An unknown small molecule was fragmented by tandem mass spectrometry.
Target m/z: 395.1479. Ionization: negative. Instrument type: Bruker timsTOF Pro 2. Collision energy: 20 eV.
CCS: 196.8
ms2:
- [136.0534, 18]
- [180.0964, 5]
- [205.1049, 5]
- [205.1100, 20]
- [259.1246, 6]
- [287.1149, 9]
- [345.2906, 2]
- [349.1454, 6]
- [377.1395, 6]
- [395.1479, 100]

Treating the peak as [M-H]- leaves a neutral of 395.1479 + 1.0073 = 396.1552 Da.
10 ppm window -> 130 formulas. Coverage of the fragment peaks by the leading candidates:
C16H21FN6O5 -1.4 ppm, 98%
C19H20N6O4 +1.4 ppm, 98%
C11H21F5N6O4 +1.8 ppm, 98%
C17H25N4O5P -2.7 ppm, 98%
C11H24N8O6S +3.1 ppm, 98%
Parsimony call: C19H20N6O4 (+1.4 ppm, RDBE 13) beats C16H21FN6O5, which covers the fragments equally but needs more heteroatom kinds.
Peak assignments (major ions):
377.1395 C19H17N6O3-, loss of water (H2O)
349.1454 C18H17N6O2-, loss of CH2O2
205.1100 C10H13N4O-, loss of C9H6N2O3
136.0534 C6H6N3O-, loss of C13H13N3O3
Structure: c1cc(-c2noc(CCC(=O)N3CCN(c4ncccc4C(N)=O)CC3)n2)co1 (C19H20N6O4).
